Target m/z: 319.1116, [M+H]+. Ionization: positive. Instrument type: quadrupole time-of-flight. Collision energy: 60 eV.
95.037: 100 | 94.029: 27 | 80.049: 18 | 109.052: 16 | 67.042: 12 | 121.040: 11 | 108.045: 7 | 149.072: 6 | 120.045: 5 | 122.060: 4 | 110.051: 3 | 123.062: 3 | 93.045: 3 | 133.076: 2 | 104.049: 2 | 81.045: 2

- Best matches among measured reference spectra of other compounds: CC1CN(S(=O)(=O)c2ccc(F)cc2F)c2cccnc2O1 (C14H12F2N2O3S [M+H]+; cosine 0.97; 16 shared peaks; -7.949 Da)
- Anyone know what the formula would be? C16H18N2O3S
- Looking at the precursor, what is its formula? C16H19N2O3S+
- Main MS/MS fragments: 95.037 C5H5NO+; 94.029 C5H4NO+; 80.049 C5H6N+
- Resolved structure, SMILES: Cc1ccc(S(=O)(=O)N2CC(C)Oc3ncccc32)c(C)c1
